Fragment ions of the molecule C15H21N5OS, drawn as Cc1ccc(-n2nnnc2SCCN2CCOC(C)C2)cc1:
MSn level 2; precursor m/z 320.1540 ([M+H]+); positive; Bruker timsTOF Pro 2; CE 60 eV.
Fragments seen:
peak, m/e, Rel. Int., ion
1, 70.0652, 15, C4H8N+
2, 72.0810, 5, C4H10N+
3, 77.0390, 3, C6H5+
4, 84.0809, 24, C5H10N+
5, 86.0963, 4, C5H12N+
6, 96.0808, 13, C6H10N+
7, 99.0678, 10, 
8, 114.0916, 100, C6H12NO+
9, 128.1070, 7, C7H14NO+
10, 131.0607, 3, 
11, 152.0281, 4, 
12, 196.0541, 6, 
13, 251.0833, 8, 
CCS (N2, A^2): 176.3
